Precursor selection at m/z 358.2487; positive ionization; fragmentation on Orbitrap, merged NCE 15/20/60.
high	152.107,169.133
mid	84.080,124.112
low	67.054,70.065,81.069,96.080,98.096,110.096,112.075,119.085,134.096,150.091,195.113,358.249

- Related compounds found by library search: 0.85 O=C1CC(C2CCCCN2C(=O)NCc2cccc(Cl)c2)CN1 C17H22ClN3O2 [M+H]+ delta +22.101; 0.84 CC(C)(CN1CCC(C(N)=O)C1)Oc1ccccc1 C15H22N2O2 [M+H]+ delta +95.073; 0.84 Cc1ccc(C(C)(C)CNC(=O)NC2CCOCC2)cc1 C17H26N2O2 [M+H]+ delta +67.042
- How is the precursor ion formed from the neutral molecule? [M+H]+
- Give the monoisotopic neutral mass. 357.2416
- Formula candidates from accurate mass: C21H31N3O2 (-0.6 ppm), C12H33FN7O2P (-0.9 ppm), C13H33ClFN7O (-1.4 ppm), C16H34F3N3S (-3.2 ppm), C14H28FN9O (+3.7 ppm); 11 CHNOPSFCl formulas within 5 ppm
- Formula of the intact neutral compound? C21H31N3O2
- State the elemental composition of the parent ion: C21H32N3O2+
- Which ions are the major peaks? 169.133 C9H17N2O+; 152.107 C9H14NO+; 84.080 C5H10N+
- Class-specific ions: 84.080 = tetrahydropyridinium (piperidine type); 70.065 = pyrrolinium (proline/pyrrolidine immonium)
- In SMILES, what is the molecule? Cc1cc(C)cc(CC(C)NC(=O)N2CCCCC2C2CNC(=O)C2)c1
